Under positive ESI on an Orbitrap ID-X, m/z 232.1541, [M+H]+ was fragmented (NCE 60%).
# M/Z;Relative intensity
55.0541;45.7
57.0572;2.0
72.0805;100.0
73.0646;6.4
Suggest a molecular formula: C11H21NO4
Detected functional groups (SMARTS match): ester; amide; alcohol; methoxy
What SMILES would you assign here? COC(=O)C(NC(=O)C(O)C(C)C)C(C)C
